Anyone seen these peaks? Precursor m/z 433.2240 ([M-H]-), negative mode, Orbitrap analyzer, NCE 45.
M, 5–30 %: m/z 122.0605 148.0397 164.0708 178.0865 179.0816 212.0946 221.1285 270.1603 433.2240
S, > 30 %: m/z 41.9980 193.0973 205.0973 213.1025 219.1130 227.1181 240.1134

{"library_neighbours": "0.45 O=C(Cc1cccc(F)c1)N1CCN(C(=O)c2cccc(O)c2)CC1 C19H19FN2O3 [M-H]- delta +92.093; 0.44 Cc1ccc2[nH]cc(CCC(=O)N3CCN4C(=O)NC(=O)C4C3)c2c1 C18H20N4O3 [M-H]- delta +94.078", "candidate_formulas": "C20H31ClN8O (+0.8 ppm), C17H31F5N4O3 (-0.8 ppm), C25H30N4O3 (-1.2 ppm), C18H35F4N2O3P (-2.0 ppm), C22H31FN4O4 (-3.8 ppm); 54 CHNOPSFCl formulas within 5 ppm", "formula": "C25H30N4O3", "class": "Organic acids and derivatives > Carboxylic acids and derivatives", "smiles": "COc1cccc(CNC(=O)CN2CCC3(CC2)N=C(c2ccc(C)c(C)c2)C(=O)N3)c1"}
